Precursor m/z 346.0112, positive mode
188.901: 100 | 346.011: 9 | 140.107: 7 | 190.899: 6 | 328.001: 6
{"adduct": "[M+H]+", "formula": "C13H16BrNO3S", "rdbe": "6", "smiles": "O=C(O)CCC1CCCCN1C(=O)c1sccc1Br", "instrument": "Bruker timsTOF Pro 2", "collision_energy": "20 eV", "ccs": "163.0"}
